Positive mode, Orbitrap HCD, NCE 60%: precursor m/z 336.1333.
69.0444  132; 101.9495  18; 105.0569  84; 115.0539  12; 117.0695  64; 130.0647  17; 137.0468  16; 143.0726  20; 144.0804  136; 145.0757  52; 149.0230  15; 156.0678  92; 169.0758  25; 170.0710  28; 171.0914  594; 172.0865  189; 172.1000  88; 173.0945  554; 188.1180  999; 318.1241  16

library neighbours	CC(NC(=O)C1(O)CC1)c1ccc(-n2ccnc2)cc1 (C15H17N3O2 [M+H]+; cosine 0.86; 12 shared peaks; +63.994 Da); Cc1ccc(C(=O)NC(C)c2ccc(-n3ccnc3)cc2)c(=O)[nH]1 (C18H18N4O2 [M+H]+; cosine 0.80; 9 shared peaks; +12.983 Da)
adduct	[M+H]+
formula	C19H17N3O3
fragments	188.1180 C11H14N3+, 173.0945 C10H11N3+, 171.0914 C11H11N2+
smiles	CC(NC(=O)c1ccccc1C(=O)O)c1ccc(-n2ccnc2)cc1
